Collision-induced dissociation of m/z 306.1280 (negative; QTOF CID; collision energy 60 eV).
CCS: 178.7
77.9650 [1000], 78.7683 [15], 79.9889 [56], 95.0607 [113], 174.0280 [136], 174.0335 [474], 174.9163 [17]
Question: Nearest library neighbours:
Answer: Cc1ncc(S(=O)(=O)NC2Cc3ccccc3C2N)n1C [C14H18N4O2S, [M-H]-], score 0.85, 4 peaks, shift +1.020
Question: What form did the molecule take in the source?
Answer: [M-H]-
Question: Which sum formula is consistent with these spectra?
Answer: C15H21N3O2S
Question: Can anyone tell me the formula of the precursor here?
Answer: C15H20N3O2S-
Question: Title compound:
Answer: N-[1-(2,3-dimethylphenyl)ethyl]-1,4-dimethyl-1H-pyrazole-5-sulfonamide
Question: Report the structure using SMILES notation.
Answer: c1(C)cccc(C(C)NS(=O)(=O)c2c(C)cnn2C)c1C
